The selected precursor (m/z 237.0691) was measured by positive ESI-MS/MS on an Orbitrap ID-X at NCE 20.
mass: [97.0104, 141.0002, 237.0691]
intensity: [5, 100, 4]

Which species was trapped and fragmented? [M+H]+
Formulas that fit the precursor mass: C11H12N2O2S (-0.5 ppm), C9H6F2N6 (-1.6 ppm), C6H13ClN6S (+3.1 ppm), C6H12F4N2OS (+5.0 ppm); 10 CHNOPSFCl formulas within 5 ppm
Molecular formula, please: C11H12N2O2S
Putative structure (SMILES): Cc1cc(C)n(Cc2ccc(C(=O)O)s2)n1
